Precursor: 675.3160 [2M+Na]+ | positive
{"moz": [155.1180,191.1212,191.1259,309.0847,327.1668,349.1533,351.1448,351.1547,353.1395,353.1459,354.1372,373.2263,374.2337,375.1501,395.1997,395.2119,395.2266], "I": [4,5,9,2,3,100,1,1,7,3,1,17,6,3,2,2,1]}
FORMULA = C19H22N2O3
FRAGMENTS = 349.1533 C19H22N2NaO3+
NAME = 1-(3,5-dimethoxybenzoyl)-N-phenylpyrrolidin-3-amine
SMILES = COc1cc(OC)cc(C(=O)N2CCC(Nc3ccccc3)C2)c1
INSTRUMENT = Bruker timsTOF Pro 2
COLLISION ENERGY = 40 eV
CCS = 259.0
